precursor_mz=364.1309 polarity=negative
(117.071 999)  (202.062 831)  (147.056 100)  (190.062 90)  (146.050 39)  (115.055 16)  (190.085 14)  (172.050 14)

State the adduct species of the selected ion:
[M-H]-
Determine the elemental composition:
C20H19N3O4
What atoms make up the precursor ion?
C20H18N3O4-
Structure, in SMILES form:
Cn1c(=O)[nH]c2ccc(C(=O)N3CC(C(=O)O)C(c4ccccc4)C3)cc21
Which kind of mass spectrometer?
Bruker timsTOF Pro 2
Collision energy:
40 eV
CCS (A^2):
190.7
